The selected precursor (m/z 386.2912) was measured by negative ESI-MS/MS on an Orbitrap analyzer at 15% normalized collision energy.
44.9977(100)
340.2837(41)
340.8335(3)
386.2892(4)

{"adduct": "[M+HCOO]-", "neutral_mass": "341.2930", "candidate_formulas": "C20H39NO3 (0.0 ppm)", "formula": "C20H39NO3", "class": "Lipids and lipid-like molecules > Sphingolipids > Ceramides", "smiles": "CCCCCCCCCCCCCC=CC(O)C(CO)NC(C)=O", "name": "N-acetylsphingosine"}
